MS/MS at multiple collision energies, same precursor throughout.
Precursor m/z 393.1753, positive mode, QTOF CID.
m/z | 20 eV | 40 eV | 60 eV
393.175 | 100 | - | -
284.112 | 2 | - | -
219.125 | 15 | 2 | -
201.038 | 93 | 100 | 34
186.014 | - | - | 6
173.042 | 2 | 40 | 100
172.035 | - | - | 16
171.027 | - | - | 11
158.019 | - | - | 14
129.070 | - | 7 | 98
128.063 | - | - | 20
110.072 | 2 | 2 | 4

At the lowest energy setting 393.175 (C22H25N4OS+) is the base peak; at the highest, 173.042 (C11H9S+) is.
1. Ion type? [M+H]+
2. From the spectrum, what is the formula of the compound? C22H24N4OS
3. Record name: N-methyl-N-{1-[3-(4-methylphenyl)thiophene-2-carbonyl]piperidin-4-yl}pyridazin-3-amine
4. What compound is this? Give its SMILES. Cc1ccc(-c2ccsc2C(=O)N2CCC(N(C)c3cccnn3)CC2)cc1
